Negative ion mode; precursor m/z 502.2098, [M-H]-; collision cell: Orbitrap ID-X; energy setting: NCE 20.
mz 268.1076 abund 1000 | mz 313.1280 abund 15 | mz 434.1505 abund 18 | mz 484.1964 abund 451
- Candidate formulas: C27H29N5O5 (+0.4 ppm), C33H27F2N3 (-0.5 ppm), C20H34F5N5S2 (-1.0 ppm), C20H31F6N5OS (+3.4 ppm); 123 CHNOPSFCl formulas within 5 ppm
- Neutral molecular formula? C27H29N5O5
- Precursor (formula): C27H28N5O5-
- Double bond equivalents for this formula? 16
- 2D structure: CC(C)C1(O)NC(=O)C(CC2(O)c3ccccc3N3C(=O)C(C)(C)NC32)n2c1nc1ccccc1c2=O
- Annotated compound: Scequinadoline I
- It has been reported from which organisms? Pseudallescheria boydii
